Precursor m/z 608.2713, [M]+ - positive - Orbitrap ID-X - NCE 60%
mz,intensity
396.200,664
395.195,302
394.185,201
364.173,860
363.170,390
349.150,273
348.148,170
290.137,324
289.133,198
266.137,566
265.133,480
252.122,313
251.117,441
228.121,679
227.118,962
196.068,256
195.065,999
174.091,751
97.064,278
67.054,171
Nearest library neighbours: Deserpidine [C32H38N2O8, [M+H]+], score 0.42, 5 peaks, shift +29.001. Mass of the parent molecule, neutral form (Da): 608.2734. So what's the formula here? C33H40N2O9. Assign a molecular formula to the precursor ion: C33H40N2O9+. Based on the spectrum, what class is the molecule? Yohimbine alkaloids. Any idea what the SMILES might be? COC(=O)C1C2CC3c4[nH]c5cc(OC)ccc5c4CCN3CC2CC(OC(=O)c2cc(OC)c(OC)c(OC)c2)C1OC. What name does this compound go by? reserpine. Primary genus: Rauvolfia.
